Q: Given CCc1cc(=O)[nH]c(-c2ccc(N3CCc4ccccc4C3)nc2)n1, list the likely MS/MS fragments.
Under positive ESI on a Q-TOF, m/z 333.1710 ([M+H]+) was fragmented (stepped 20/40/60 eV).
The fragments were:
91.0543|9 "C7H7+"
132.0565|6
200.0829|13 "C11H10N3O+"
229.1090|58 "C12H13N4O+"
236.1188|9
333.1715|100 "C20H21N4O+"
